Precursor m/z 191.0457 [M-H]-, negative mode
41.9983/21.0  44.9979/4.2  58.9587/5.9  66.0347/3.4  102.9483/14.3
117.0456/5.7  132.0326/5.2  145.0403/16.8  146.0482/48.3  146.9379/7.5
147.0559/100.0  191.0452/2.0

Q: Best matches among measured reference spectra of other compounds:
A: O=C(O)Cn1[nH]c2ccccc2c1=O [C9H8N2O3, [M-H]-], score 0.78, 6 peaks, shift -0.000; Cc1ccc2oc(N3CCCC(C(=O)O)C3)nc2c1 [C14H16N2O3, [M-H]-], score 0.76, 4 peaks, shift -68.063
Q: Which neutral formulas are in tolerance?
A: C7H10F2N2S (-1.6 ppm), C9H8N2O3 (-2.7 ppm)
Q: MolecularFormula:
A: C9H8N2O3
Q: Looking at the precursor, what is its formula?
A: C9H7N2O3-
Q: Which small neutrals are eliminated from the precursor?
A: CO2 (carbon dioxide) to 147.0559, CH2O2 (formic acid (or H2O + CO)) to 145.0403
Q: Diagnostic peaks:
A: 41.9983 = cyanate
Q: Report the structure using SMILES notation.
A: O=C(O)Cc1ccc2[nH]c(=O)[nH]c2c1
Q: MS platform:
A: Orbitrap ID-X, MSn scans merged into one pseudo-MS2
Q: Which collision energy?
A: NCE 15/20/40/60 merged
